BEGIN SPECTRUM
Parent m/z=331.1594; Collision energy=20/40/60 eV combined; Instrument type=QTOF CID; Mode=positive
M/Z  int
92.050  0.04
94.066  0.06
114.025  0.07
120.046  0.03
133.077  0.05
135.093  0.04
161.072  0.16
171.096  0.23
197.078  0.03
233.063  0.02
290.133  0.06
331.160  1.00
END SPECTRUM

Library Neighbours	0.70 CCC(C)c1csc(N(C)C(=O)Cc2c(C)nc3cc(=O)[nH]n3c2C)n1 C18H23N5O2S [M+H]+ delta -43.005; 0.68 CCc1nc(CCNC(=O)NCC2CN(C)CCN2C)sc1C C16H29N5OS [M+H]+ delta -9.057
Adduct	[M+H]+
Candidate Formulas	C17H22N4OS (+2.1 ppm), C15H24FN2O3P (+3.8 ppm), C14H26N4OS2 (-8.1 ppm); 45 CHNOPSFCl formulas within 10 ppm
Formula	C17H22N4OS
Smiles	Cc1ncc(C(=O)Nc2nc(CC(C)(C)C)cs2)c(C2CC2)n1
